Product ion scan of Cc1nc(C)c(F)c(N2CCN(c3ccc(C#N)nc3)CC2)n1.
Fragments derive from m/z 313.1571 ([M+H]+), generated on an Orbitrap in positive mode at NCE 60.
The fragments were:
mz:
80.049 86.040 100.056 119.060 125.051 127.066 130.040 140.074 141.082 146.071 148.087 154.077 166.078 168.093 194.109 313.157
norm. int.:
6 7 12 7 20 39 9 10 67 12 15 11 6 100 6 8
